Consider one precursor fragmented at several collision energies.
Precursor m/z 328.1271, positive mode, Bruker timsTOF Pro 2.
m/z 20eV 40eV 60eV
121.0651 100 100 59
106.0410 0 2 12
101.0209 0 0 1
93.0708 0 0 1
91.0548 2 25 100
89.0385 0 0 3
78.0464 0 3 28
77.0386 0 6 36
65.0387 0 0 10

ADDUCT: [M+H]+
FRAGMENTS: 121.0651 C8H9O+; 77.0386 C6H5+; 65.0387 C5H5+
FORMULA: C15H16F3N3O2
SMILES: COc1cccc(CN(C)C(=O)c2[nH]nc(C(F)(F)F)c2C)c1
